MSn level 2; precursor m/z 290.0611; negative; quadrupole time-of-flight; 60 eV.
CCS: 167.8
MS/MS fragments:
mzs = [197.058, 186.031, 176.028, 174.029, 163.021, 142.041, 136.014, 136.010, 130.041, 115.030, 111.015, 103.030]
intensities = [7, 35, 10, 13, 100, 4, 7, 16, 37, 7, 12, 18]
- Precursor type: [M-H]-
- Monoisotopic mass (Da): 291.0678
- What's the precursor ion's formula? C13H12N3O3S-
- Major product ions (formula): 186.031 C9H4N3O2-; 176.028 C8H6N3S-; 142.041 C8H4N3-; 130.041 C7H4N3-
- Peak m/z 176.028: C8H6N3S-
- If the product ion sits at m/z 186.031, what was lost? C4H8OS
- From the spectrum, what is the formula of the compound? C13H13N3O3S
- Unsaturation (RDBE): 9
- Present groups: ester; methoxy; thioether; pyridine; pyrimidine
- Deduced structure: O=c1[nH]c(SCC=C)nc2nc(C)cc(C(=O)OC)c12
